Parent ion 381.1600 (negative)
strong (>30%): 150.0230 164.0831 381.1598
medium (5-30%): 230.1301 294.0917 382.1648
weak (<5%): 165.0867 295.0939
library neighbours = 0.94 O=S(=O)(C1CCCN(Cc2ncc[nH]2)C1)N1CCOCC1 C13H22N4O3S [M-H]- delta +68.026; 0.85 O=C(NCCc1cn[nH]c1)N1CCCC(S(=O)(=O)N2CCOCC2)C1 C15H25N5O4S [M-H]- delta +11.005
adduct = [M-H]-
formula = C17H26N4O4S
precursor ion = C17H25N4O4S-
smiles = O=C(c1[nH]nc2c1CCCC2)N1CCCC(S(=O)(=O)N2CCOCC2)C1
name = 3-[3-(morpholine-4-sulfonyl)piperidine-1-carbonyl]-4,5,6,7-tetrahydro-2H-indazole
instrument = Bruker timsTOF Pro 2
collision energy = 20 eV
ccs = 197.6
